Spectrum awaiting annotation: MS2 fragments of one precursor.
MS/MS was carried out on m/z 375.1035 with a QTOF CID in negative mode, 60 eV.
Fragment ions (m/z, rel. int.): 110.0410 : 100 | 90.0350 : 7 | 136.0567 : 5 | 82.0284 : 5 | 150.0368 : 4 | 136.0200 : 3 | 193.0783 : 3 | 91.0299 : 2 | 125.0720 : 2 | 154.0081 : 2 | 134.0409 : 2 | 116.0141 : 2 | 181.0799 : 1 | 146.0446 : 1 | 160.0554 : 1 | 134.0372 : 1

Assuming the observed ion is [M-H]-, M is 375.1035 + 1.0073 = 376.1108 Da.
Taking C18H18ClFN4O2 from the 135 candidates at 10 ppm (+1.4 ppm error, RDBE 11).
Main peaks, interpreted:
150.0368 C8H5FNO-, loss of C10H12ClN3O
136.0567 C8H7FN-, loss of C10H10ClN3O2
136.0200 C7H3FNO-, loss of C11H14ClN3O
110.0410 C6H5FN-, loss of C12H12ClN3O2
90.0350 C6H4N-, loss of C12H13ClFN3O2
82.0284 C4H4NO-, loss of C14H13ClFN3O
Suggested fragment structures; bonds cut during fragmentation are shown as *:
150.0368 *CC(=O)Nc1ccc(F)cc1
136.0200 *C(=O)Nc1ccc(F)cc1
110.0410 *Nc1ccc(F)cc1
90.0350 *Nc1ccc(*)cc1
Compound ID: 2-[4-(5-chloropyridine-2-carbonyl)piperazin-1-yl]-N-(4-fluorophenyl)acetamide; molecular formula C18H18ClFN4O2; SMILES O=C(c1ccc(Cl)cn1)N1CCN(CC(=O)Nc2ccc(F)cc2)CC1
